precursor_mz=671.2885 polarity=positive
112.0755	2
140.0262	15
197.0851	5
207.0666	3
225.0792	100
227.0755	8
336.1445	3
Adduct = [2M+H]+
Formula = C17H22ClN3O2
Fragments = 225.0792 C11H14ClN2O+, 140.0262 C7H7ClN+
Groups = amide; lactam; primary amine; benzene ring; aryl chloride
Smiles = CN(C(=O)C1CCCC1N)C1CCN(c2ccccc2Cl)C1=O
Instrument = Bruker timsTOF Pro 2
Collision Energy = 60 eV
Ccs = 245.7
